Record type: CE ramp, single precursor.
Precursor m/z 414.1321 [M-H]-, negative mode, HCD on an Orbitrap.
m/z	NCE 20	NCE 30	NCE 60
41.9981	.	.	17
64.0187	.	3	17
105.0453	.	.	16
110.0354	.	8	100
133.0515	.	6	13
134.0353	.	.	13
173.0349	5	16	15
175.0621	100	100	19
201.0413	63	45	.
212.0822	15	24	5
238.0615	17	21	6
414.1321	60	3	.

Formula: C21H17N7O3
Smiles: Cc1c(C(=O)Nc2cccc(C(=O)Nc3ccncc3)c2)cnn1-c1ccc(=O)[nH]n1
